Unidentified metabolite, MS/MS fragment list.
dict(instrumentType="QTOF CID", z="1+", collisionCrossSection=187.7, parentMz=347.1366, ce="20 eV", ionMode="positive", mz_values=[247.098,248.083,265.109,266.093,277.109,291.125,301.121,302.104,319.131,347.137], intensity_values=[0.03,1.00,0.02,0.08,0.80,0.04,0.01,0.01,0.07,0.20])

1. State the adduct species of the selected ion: [M+H]+
2. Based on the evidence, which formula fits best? C17H14N8O
3. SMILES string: O=C(NCc1nnn[nH]1)c1nc(-c2ccccc2)n(-c2ccccc2)n1
